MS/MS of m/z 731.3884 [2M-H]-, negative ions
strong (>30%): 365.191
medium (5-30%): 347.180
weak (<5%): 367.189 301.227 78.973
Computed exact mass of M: 366.1977
Q: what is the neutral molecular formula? C19H30N2O3S
Major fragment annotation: 365.191 C19H29N2O3S-; 347.180 C19H27N2O2S-; 78.973 HNO2S-
Connectivity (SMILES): CC(C)(C)C1CCC(CNC(=O)c2cccc(CS(N)(=O)=O)c2)CC1
Instrument: Bruker timsTOF Pro 2
Collision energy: 60 eV
Collision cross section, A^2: 275.2
